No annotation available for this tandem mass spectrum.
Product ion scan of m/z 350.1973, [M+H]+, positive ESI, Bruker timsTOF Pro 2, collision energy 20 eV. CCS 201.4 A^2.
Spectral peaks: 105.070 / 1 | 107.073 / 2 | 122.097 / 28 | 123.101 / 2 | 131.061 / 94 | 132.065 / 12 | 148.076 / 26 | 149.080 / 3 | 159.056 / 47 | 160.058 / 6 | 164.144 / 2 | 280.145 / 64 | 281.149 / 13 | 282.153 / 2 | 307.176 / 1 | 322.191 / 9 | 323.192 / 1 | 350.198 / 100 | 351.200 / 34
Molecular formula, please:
C20H23N5O
What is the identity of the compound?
N-(2,5-dimethylphenyl)-N-(propan-2-yl)-2-[4-(1H-1,2,3,4-tetrazol-1-yl)phenyl]acetamide
In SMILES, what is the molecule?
Cc1ccc(C)c(N(C(=O)Cc2ccc(-n3cnnn3)cc2)C(C)C)c1
